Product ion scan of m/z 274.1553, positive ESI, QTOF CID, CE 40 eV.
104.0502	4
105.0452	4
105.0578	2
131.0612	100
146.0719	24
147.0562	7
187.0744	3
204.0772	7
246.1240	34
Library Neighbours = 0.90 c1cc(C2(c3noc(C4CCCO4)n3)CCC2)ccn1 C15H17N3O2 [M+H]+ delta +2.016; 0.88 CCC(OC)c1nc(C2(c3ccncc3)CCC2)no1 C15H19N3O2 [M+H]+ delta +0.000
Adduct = [M+H]+
Formula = C15H19N3O2
Fragments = 246.1240 C13H16N3O2+; 146.0719 C8H8N3+; 131.0612 C8H7N2+
Rdbe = 8
Groups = pyridine
Smiles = CC(C)OCc1nc(C2(c3ccncc3)CCC2)no1
Name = 4-(1-{5-[(propan-2-yloxy)methyl]-1,2,4-oxadiazol-3-yl}cyclobutyl)pyridine
